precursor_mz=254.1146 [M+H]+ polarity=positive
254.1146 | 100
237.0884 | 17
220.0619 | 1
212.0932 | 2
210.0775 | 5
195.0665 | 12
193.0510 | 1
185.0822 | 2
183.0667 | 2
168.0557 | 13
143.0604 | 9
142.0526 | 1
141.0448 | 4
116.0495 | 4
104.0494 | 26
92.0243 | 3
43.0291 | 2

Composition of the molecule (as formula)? C12H11N7
Which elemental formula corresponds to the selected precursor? C12H12N7+
Top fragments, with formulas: 237.0884 C12H9N6+
Determine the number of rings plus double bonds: 11
What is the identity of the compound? triamterene
Structure, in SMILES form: Nc1nc(N)c2nc(-c3ccccc3)c(N)nc2n1
MS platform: Orbitrap ID-X
Which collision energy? merged NCE 20/60
